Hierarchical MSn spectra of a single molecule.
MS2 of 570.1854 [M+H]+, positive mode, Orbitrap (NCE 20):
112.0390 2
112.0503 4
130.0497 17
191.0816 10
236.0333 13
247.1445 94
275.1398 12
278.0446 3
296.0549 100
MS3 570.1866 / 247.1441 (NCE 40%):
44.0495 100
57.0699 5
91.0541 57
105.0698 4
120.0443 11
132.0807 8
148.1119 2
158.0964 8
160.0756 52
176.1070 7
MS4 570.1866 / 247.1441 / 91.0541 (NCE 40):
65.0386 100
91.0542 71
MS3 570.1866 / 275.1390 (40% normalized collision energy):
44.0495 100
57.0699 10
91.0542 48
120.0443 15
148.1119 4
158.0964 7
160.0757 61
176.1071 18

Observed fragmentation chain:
C26H28F4N3O7+, minus C12H9F4NO5 gives C14H19N2O2+
C26H28F4N3O7+, minus C11H9F4NO4 gives C15H19N2O3+
FORMULA: C26H27F4N3O7
NAME: Emricasan
SMILES: CC(NC(=O)C(=O)Nc1ccccc1C(C)(C)C)C(=O)NC(CC(=O)O)C(=O)COc1c(F)c(F)cc(F)c1F
